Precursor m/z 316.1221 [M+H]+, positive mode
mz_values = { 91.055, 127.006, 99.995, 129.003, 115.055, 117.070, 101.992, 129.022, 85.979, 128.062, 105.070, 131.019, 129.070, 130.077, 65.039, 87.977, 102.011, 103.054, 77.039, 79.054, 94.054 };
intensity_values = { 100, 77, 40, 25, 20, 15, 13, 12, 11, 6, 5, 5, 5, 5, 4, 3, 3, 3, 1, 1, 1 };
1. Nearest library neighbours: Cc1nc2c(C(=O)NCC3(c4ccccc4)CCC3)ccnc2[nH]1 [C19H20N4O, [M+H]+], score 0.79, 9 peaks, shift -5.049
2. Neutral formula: C17H18ClN3O
3. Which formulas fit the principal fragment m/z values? 127.006 C5H4ClN2+; 115.055 C9H7+; 91.055 C7H7+
4. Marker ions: 91.055 = benzyl/tropylium
5. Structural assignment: c1(C(=O)N2CCCC(c3ccccc3)C2)nc(C)ncc1Cl
6. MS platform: Bruker timsTOF Pro 2
7. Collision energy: 60 eV
8. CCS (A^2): 164.3
